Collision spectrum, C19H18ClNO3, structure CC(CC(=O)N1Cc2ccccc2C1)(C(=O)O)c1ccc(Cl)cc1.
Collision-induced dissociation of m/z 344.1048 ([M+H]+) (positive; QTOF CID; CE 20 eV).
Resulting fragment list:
ions:
  - [118.0657, 0.49]
  - [120.0815, 0.10]
  - [146.0610, 0.72]
  - [298.1001, 0.80]
  - [326.0946, 1.00]
  - [344.1056, 0.24]
